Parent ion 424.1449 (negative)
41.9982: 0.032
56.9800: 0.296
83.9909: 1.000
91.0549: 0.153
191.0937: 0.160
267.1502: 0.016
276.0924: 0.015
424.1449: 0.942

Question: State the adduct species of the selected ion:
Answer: [M-H]-
Question: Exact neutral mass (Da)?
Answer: 425.1522
Question: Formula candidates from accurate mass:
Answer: C21H23N5O3S (0.0 ppm), C19H17F2N9O (-0.6 ppm), C15H26Cl2FN7O2 (+3.0 ppm), C18H29F2NO4S2 (+3.7 ppm); 81 CHNOPSFCl formulas within 5 ppm
Question: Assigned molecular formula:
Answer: C21H23N5O3S
Question: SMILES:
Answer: O=C(c1cncs1)N1CCC(Cc2cn(CCc3ccccc3)nn2)(C(=O)O)CC1
Question: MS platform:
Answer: Orbitrap ID-X, MSn scans merged into one pseudo-MS2
Question: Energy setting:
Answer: stepped or merged NCE 20/40/45/60
